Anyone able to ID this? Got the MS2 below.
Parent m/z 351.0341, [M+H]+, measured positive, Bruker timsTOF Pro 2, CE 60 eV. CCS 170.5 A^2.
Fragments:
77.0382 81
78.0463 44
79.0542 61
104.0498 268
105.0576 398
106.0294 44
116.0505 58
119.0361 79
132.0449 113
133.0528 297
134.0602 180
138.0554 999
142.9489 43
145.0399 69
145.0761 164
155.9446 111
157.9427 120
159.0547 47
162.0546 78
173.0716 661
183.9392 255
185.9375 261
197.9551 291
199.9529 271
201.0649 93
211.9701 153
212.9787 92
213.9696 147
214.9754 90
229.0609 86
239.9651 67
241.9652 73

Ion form [M+H]+; neutral M computed as 351.0341 - 1.0073 = 350.0268.
The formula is C15H15BrN2O3 (+0.6 ppm, RDBE 9).
With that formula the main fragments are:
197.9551 C7H5BrNO+, loss of C8H11NO2
183.9392 C6H3BrNO+, loss of C9H13NO2
138.0554 C7H8NO2+, loss of C8H8BrNO
134.0602 C8H8NO+, loss of C7H8BrNO2
133.0528 C8H7NO+, loss of C7H9BrNO2
105.0576 C7H7N+, loss of C8H9BrNO3
104.0498 C7H6N+, loss of C8H10BrNO3
Which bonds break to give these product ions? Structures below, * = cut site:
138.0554 *C(=O)c1cc(C(C)C)on1
134.0602 *c1cccc2c1OCCN2*
133.0528 *c1cccc2c1OCCN2*
Result: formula C15H15BrN2O3, SMILES c12c(Br)cccc1N(C(=O)c1cc(C(C)C)on1)CCO2
